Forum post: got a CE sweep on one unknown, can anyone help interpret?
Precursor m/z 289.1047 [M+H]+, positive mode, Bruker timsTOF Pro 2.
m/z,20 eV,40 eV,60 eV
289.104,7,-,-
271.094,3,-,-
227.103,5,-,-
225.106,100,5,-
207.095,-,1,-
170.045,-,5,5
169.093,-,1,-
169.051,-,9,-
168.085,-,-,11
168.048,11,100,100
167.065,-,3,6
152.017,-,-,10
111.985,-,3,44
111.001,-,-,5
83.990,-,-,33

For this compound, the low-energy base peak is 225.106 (C11H17N2OS+) and the high-energy base peak is 168.048 (C8H10NOS+).
List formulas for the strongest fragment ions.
225.106 C11H17N2OS+, 168.048 C8H10NOS+, 152.017 C7H6NOS+, 111.985 C4H2NOS+, 83.990 C3H2NS+
Elemental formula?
C12H20N2O2S2
Canonical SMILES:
CC(CNC(=O)c1csc(C(C)(C)C)n1)S(C)=O
